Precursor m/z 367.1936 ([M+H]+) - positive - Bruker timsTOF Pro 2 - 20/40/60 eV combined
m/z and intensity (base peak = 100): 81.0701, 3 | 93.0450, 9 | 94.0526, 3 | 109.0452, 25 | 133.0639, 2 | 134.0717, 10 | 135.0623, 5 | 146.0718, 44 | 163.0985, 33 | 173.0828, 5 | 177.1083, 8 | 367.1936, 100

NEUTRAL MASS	366.1856
PRECURSOR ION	C21H24FN4O+
FRAGMENTS	177.1083 C12H14F+; 134.0717 C7H8N3+; 109.0452 C7H6F+
DIAGNOSTIC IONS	109.0452 = fluorobenzyl
FORMULA	C21H23FN4O
RDBE	12
GROUPS	amide, benzene ring, pyridine, aryl fluoride
SMILES	O=C(NCCc1nnc2ccccn12)C1(c2cccc(F)c2)CCCCC1
